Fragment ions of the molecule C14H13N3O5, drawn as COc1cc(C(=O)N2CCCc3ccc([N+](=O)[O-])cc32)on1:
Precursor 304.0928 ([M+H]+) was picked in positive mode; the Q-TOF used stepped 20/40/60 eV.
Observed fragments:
s (over 30%): m/z 130.066,131.073,159.068,205.061,304.093
m (5 to 30%): m/z 177.030,272.068,276.099
CCS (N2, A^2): 164.6
